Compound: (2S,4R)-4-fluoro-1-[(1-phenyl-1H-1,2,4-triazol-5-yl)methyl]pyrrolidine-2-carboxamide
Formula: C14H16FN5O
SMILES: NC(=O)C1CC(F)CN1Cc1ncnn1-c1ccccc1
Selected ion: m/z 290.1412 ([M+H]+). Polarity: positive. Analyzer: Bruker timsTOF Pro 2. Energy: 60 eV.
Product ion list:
88.056	100
131.061	28
68.050	21
77.039	13
158.071	12
104.050	9
117.058	4
80.050	4
Collision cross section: 164.1
